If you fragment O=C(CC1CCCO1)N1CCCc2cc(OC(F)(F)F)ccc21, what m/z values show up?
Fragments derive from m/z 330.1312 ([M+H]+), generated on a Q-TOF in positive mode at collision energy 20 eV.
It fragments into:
71.051 12 C4H7O+
113.061 5 C6H9O2+
218.080 100 C10H11F3NO+
244.059 3 C11H9F3NO2+
312.122 2 C16H17F3NO2+
330.132 73 C16H19F3NO3+
